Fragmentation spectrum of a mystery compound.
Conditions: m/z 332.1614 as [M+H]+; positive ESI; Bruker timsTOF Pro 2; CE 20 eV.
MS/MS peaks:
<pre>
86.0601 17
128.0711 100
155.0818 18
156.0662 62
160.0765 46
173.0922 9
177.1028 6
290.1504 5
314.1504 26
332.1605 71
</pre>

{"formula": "C17H21N3O4", "rdbe": "9", "name": "(2R,4R)-1-acetyl-4-hydroxy-N-[2-(4-methyl-1,3-benzoxazol-2-yl)ethyl]pyrrolidine-2-carboxamide", "smiles": "CC(=O)N1CC(O)CC1C(=O)NCCc1nc2c(C)cccc2o1"}
